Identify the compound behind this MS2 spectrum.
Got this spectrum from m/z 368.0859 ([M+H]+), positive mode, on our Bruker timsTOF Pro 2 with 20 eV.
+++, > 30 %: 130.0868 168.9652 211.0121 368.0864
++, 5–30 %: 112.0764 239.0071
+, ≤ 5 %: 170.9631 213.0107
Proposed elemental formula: C17H22BrNO3
Structure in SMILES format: c1cccc(Br)c1CC(CC)C(=O)N1CCC(C(=O)O)CC1
